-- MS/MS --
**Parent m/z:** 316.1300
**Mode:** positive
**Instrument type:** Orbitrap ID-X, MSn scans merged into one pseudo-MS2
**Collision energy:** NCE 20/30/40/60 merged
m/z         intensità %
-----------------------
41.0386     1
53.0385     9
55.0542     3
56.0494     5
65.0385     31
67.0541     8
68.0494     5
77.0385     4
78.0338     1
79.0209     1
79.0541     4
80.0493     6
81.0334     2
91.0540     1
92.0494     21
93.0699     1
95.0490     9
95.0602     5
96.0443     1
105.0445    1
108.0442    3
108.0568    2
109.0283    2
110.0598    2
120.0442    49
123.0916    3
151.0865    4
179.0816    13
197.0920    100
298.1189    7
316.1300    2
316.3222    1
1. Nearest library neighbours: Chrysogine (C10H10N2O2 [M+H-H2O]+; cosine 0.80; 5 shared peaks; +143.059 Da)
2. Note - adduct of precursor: [M+H]+
3. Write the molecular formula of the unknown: C16H17N3O4
4. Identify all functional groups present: carboxylic acid, amide, benzene ring
5. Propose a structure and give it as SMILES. CCc1n[nH]c(=O)c(C(=O)Nc2ccc(C(=O)O)cc2)c1CC
